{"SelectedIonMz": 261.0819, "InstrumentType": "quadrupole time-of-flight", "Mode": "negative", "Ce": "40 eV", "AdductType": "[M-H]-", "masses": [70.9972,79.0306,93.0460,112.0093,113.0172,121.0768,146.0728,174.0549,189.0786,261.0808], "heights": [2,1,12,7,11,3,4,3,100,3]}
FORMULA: C12H14N4OS
FRAGMENTS: 146.0728 C8H8N3-, 113.0172 C4H5N2S-, 112.0093 C4H4N2S-
SMILES: Cc1csc(NC(=O)c2cncnc2C(C)C)n1
